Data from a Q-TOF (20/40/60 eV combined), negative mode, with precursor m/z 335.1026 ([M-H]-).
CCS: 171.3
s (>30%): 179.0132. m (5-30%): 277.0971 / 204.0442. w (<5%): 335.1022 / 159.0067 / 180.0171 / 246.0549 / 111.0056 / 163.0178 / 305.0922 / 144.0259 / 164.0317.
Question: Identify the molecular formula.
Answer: C14H16F4N2O3
Question: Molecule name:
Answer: 2-{2-[4-fluoro-3-(trifluoromethyl)phenoxy]acetamido}-N,N-dimethylpropanamide
Question: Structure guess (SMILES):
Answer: CC(NC(=O)COc1ccc(F)c(C(F)(F)F)c1)C(=O)N(C)C
